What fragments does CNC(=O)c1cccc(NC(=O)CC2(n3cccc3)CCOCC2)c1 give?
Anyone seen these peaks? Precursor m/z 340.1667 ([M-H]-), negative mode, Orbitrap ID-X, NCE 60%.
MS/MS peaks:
    175.0508|8
    149.0715|6
    92.0500|9
    66.0344|100
